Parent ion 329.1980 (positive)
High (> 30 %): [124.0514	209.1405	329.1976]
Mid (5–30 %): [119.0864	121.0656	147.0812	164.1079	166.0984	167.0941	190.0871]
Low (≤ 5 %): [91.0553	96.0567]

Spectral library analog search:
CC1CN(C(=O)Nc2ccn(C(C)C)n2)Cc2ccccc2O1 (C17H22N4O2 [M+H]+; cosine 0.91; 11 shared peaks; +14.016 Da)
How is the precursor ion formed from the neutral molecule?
[M+H]+
Formulas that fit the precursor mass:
C11H24N10S (+0.3 ppm), C18H24N4O2 (+2.4 ppm), C13H30FN2O4P (-6.1 ppm), C12H29ClN4O4 (+9.1 ppm); 30 CHNOPSFCl formulas within 10 ppm
Give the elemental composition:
C18H24N4O2
Propose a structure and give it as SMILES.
Cc1ccc2c(c1)CN(C(=O)Nc1cc(C)n(C(C)C)n1)CCO2
Instrument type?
Bruker timsTOF Pro 2
CE:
stepped 20/40/60 eV
Collision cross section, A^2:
181.3
